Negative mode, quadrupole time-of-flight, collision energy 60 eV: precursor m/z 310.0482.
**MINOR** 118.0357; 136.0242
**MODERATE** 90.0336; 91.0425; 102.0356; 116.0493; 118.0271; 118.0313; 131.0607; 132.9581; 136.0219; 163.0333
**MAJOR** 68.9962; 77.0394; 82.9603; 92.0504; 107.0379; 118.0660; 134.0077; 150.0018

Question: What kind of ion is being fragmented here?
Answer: [M-H]-
Question: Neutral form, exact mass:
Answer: 311.0551
Question: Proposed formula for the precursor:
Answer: C10H11F3N3O3S-
Question: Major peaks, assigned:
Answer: 150.0018 C7H4NOS-, 118.0660 C8H8N-, 92.0504 C6H6N-, 77.0394 C6H5-, 68.9962 CF3-
Question: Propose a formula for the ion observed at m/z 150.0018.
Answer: C7H4NOS-
Question: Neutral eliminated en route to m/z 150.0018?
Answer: C3H7F3N2O2
Question: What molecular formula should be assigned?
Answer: C10H12F3N3O3S
Question: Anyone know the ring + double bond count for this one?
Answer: 5
Question: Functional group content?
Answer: aniline nitrogen; urea; benzene ring; trifluoromethyl
Question: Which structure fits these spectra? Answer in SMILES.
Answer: NC(=O)NCCNc1ccccc1S(=O)(=O)C(F)(F)F
Question: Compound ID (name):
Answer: {2-[(2-trifluoromethanesulfonylphenyl)amino]ethyl}urea
